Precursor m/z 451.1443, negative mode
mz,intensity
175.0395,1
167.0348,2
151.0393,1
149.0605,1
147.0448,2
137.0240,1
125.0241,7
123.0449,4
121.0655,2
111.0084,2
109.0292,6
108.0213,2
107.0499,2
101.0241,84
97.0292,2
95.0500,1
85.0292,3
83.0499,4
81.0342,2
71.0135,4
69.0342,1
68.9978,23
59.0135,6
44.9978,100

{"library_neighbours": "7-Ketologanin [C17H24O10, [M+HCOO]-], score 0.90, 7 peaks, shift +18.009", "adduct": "[M+HCOO]-", "formula": "C17H26O11", "class": "Lipids and lipid-like molecules > Prenol lipids > Terpene glycosides", "name": "Shanzhiside methyl ester", "smiles": "COC(=O)C1=COC(OC2OC(CO)C(O)C(O)C2O)C2C1C(O)CC2(C)O", "instrument": "Orbitrap ID-X", "collision_energy": "NCE 60%"}
